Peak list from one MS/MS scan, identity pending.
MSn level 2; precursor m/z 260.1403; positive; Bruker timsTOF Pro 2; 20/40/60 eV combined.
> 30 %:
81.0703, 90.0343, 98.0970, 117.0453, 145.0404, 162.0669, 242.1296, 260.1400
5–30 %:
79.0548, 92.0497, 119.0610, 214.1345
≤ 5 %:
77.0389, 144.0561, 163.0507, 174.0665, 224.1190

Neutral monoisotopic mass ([M+H]+): 260.1403 - 1.0073 = 259.1330 Da
Candidates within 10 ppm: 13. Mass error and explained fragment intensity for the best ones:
C14H17N3O2 +3.7 ppm, 99%
C9H18ClN7 +7.0 ppm, 59%
C7H14FN9O +9.6 ppm, 71%
In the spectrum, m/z 214.1345 is attributed to C13H16N3+ from C14H17N3O2, which C7H14FN9O cannot reproduce.
Selected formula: C14H17N3O2 (error +3.7 ppm, RDBE 8).
Candidate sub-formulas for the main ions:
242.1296 C14H16N3O+, loss of water (H2O)
162.0669 C8H8N3O+, loss of C6H10O
145.0404 C8H5N2O+, loss of C6H13NO
98.0970 C6H12N+, loss of C8H6N2O2
81.0703 C6H9+, loss of C8H9N3O2
Q: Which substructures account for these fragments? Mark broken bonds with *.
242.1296 *C1CCCCC1NC(=O)c1nc2ccccc2[nH]1
162.0669 *NC(=O)c1nc2ccccc2[nH]1
145.0404 *C(=O)c1nc2ccccc2[nH]1
98.0970 *NC1CCCCC1*
Spectrum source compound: O=C(NC1CCCCC1O)c1nc2ccccc2[nH]1, C14H17N3O2.
